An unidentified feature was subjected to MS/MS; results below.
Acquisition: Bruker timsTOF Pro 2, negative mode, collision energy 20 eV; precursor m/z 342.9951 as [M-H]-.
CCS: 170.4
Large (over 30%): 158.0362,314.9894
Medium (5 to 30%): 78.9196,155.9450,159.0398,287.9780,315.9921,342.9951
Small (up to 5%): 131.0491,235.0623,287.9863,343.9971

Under [M-H]-, neutral M equals 342.9951 + 1.0073 = 344.0024 Da.
Allowing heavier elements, C13H9BrN6O fits at +0.7 ppm (RDBE 12).
What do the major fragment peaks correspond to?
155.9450 C5H3BrN-, loss of C8H5N5O
78.9196 Br-, loss of C13H8N6O; bromide
Explained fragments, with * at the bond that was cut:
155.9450 *c1cncc(Br)c1
Correct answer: c1ncc(C(=O)Nc2ccc(-n3cnnn3)cc2)cc1Br with formula C13H9BrN6O
